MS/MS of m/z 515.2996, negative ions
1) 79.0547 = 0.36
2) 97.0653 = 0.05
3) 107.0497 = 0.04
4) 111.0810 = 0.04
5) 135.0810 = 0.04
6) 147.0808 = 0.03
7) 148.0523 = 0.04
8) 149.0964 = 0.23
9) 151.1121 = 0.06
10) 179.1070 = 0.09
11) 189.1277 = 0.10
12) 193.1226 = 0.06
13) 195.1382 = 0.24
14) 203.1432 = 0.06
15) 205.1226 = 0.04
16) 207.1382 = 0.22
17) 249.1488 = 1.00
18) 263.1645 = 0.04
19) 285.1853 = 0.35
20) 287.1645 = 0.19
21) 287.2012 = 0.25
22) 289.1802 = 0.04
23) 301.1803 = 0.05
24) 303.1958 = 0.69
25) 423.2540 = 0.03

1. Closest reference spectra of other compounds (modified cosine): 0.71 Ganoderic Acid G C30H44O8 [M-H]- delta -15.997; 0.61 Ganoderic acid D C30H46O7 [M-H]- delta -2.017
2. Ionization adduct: [M-H]-
3. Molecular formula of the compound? C30H44O7
4. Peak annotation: 303.1958 C19H27O3-; 249.1488 C15H21O3-; 79.0547 C6H7-
5. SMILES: O=C1CC2(C)C(C(C)CC(=O)CC(C)C(=O)O)CC(=O)C2(C)C2=C1C1(C)CCC(O)C(C)(C)C1CC2O
6. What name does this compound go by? Ganoderic acid B
7. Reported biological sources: Ganoderma lucidum, Ganoderma sinense
8. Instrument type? Orbitrap ID-X
9. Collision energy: NCE 60
